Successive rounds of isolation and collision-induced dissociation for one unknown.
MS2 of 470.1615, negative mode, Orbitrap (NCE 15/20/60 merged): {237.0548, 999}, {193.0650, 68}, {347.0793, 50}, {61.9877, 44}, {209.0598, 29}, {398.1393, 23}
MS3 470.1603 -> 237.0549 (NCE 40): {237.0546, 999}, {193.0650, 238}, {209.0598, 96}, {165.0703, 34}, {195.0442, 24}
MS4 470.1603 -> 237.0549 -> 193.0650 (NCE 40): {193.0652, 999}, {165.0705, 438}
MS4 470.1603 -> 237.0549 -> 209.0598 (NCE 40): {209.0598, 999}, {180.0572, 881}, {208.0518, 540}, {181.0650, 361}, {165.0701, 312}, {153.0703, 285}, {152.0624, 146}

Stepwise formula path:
C28H24NO6- -(C13H15NO3)-> C15H9O3- -(CO2)-> C14H9O-
C28H24NO6- -(C13H15NO3)-> C15H9O3- -(CO)-> C14H9O2-
Question: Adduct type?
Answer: [M-H]-
Question: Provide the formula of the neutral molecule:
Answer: C28H25NO6
Question: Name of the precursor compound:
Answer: EiM07-19709
Question: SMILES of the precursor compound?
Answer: COC(=O)C(Cc1ccccc1)NC(=O)C(C)Oc1ccc2c(-c3ccccc3)cc(=O)oc2c1
